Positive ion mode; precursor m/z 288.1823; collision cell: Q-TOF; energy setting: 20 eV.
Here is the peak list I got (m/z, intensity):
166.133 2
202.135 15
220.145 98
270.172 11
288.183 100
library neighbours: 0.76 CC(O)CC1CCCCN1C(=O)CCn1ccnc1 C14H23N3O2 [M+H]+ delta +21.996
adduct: [M+H]+
neutral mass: 287.1746
candidate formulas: C15H21N5O (+1.4 ppm), C12H22FN5O2 (-2.5 ppm), C10H21F4N5 (+6.0 ppm), C14H25NO5 (+6.1 ppm); 9 CHNOPSFCl formulas within 10 ppm
formula: C15H21N5O
rdbe: 8
groups: amide, piperidine, imidazole, pyrazole
smiles: Cc1cc(C2CCCN(C(=O)CCn3ccnc3)C2)n[nH]1
